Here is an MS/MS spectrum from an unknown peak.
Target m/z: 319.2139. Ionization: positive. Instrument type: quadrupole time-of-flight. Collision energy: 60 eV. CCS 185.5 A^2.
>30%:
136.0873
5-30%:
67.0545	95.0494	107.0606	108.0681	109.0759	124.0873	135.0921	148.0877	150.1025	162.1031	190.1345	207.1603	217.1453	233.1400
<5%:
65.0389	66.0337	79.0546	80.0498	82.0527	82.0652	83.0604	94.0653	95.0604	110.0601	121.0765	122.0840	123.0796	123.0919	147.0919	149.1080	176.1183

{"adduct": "[M+H]+", "neutral_mass": "318.2056", "precursor_ion": "C17H27N4O2+", "fragments": "217.1453 C12H17N4+, 190.1345 C11H16N3+, 136.0873 C7H10N3+", "formula": "C17H26N4O2", "rdbe": "7", "groups": "amide, alcohol, aniline nitrogen, piperidine, pyrimidine", "smiles": "Cc1cc(N2CCC(NC(=O)C(C)(O)C3CC3)CC2)nc(C)n1"}
